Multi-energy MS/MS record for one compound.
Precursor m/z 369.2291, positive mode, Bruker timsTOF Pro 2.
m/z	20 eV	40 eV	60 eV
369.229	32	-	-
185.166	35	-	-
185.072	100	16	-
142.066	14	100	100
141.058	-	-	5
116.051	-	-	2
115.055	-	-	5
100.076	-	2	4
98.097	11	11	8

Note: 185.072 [C11H9N2O+] is the top peak at low CE, replaced by 142.066 [C10H8N+] once the energy is high.
Q: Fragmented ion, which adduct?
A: [M+H]+
Q: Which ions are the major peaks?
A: 185.166 C10H21N2O+, 185.072 C11H9N2O+, 142.066 C10H8N+, 98.097 C6H12N+
Q: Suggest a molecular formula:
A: C21H28N4O2
Q: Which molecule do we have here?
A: 4-[(morpholin-4-yl)methyl]-N-[(quinolin-8-yl)methyl]piperidine-1-carboxamide
Q: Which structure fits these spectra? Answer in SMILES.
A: O=C(NCc1cccc2cccnc12)N1CCC(CN2CCOCC2)CC1
